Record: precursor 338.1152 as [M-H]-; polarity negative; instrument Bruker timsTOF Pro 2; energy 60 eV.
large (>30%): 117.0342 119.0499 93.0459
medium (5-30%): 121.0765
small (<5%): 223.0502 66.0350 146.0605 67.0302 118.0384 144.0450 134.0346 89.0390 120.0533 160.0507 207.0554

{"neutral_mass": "339.1219", "formula": "C18H17N3O4", "groups": "carboxylic acid; amide; benzene ring; furan; pyrazole", "smiles": "O=C(NCc1c(C(=O)O)oc2ccccc12)c1cnn(C2CCC2)c1"}
